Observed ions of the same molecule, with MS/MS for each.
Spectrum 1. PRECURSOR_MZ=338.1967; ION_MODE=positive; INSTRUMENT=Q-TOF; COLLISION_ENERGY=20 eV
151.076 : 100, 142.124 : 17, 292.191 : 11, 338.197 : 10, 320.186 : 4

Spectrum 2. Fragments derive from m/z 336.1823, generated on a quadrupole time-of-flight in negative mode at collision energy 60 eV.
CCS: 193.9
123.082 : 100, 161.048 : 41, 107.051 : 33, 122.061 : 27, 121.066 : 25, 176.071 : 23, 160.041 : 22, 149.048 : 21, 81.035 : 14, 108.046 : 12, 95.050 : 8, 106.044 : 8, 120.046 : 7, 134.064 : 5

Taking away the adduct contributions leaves 337.1894 from 338.1967 as [M+H]+; 337.1896 from 336.1823 as [M-H]-.
- So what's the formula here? C18H27NO5
- Base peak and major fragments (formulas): from the [M-H]- precursor, 161.048 C9H7NO2-, 123.082 C8H11O-, 122.061 C7H8NO-, 121.066 C8H9O-, 107.051 C7H7O-
- Molecule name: 3-ethoxy-2,2-dimethyl-1-[2-methyl-5-(propan-2-yl)furan-3-amido]cyclobutane-1-carboxylic acid
- SMILES: CCOC1CC(NC(=O)c2cc(C(C)C)oc2C)(C(=O)O)C1(C)C
